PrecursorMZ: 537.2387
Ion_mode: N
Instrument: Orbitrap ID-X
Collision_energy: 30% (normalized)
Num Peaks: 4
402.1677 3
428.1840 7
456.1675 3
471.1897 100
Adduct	[M-H]-
Neutral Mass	538.2459
Precursor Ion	C28H34ClN6O3-
Fragments	471.1897 C23H28ClN6O3-, 428.1840 C22H27ClN5O2-
Formula	C28H35ClN6O3
Rdbe	14
Groups	amide; methoxy; tertiary amine; aniline nitrogen; benzene ring; morpholine; pyrimidine
Smiles	C1CC(N2CCOCC2)CCc2ccc(Nc3ncc(Cl)c(NC4C5C=CC(C5)C4C(N)=O)n3)c(OC)c21
